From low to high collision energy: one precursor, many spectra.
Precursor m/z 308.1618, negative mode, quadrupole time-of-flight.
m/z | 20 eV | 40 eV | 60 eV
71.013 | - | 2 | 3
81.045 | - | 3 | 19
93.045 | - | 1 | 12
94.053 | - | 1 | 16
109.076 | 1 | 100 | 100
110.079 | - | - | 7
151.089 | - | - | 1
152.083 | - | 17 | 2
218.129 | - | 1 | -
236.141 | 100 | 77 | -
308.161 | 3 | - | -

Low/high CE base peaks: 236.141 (C12H18N3O2-) / 109.076 (C6H9N2-).
Adduct: [M-H]-
Fragments: 236.141 C12H18N3O2-; 152.083 C7H10N3O-; 109.076 C6H9N2-; 93.045 C5H5N2-
Formula: C15H23N3O4
Smiles: CC(C)c1cc(C(=O)N(CCC(=O)O)CC2CCCO2)n[nH]1
